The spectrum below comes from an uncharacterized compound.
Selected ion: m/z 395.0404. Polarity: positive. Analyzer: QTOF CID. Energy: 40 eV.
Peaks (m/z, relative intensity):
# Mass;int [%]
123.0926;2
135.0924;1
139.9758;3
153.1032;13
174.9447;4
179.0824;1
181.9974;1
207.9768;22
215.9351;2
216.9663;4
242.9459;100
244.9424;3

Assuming [M+H]+, what neutral mass results? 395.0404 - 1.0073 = 394.0331 Da.
formula_candidates=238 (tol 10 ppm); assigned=C16H15ClN4O2S2; error=+1.6 ppm; rdbe=11
Observed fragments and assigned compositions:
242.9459 C8H4ClN2OS2+, loss of C8H12N2O
216.9663 C7H6ClN2S2+, loss of C9H10N2O2
153.1032 C8H13N2O+, loss of C8H3ClN2OS2
The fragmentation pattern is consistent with Cn1nccc1C1OCCC1C(=O)Nc1nc(-c2ccc(Cl)s2)cs1, formula C16H15ClN4O2S2.
